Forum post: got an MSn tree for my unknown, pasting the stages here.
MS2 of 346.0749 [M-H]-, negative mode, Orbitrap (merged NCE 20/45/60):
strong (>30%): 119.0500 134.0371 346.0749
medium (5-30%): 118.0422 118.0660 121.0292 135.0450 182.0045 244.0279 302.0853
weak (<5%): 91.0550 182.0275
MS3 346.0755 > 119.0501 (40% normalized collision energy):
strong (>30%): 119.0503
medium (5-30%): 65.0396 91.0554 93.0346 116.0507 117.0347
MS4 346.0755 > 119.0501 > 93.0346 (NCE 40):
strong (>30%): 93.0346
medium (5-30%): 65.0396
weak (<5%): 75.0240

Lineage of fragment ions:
C17H16NO5S- -(C9H9NO4S)-> C8H7O- -(C2H2)-> C6H5O-
{"formula": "C17H17NO5S", "smiles": "O=C(O)c1cccc(CCNS(=O)(=O)c2ccc3c(c2)CCO3)c1"}
